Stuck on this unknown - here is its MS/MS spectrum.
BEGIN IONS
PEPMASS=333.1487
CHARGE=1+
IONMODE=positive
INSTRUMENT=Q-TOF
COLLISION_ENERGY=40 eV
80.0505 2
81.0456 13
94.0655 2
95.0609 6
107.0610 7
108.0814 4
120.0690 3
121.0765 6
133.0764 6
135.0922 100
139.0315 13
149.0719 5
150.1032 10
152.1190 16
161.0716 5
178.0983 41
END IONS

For [M+H]+ the neutral molecule weighs 333.1487 - 1.0073 = 332.1414.
Taking C17H21ClN4O from the 58 candidates at 10 ppm (+3.1 ppm error, RDBE 9).
The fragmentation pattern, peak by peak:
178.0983 C9H12N3O+, loss of C8H10ClN
152.1190 C8H14N3+, loss of C9H8ClNO
150.1032 C8H12N3+, loss of C9H10ClNO
139.0315 C8H8Cl+, loss of C9H14N4O
135.0922 C8H11N2+, loss of C9H11ClN2O
121.0765 C7H9N2+, loss of C10H13ClN2O
107.0610 C6H7N2+, loss of C11H15ClN2O
95.0609 C5H7N2+, loss of C12H15ClN2O
81.0456 C4H5N2+, loss of C13H17ClN2O
Proposed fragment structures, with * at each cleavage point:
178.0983 *C(=O)N1CCC(c2ccn[nH]2)CC1
152.1190 *N1CCC(c2ccn[nH]2)CC1
150.1032 *N1CCC(c2ccn[nH]2)CC1
139.0315 *Cc1cc(Cl)ccc1C
Annotation: Cc1ccc(Cl)cc1CNC(=O)N1CCC(c2ccn[nH]2)CC1, C17H21ClN4O
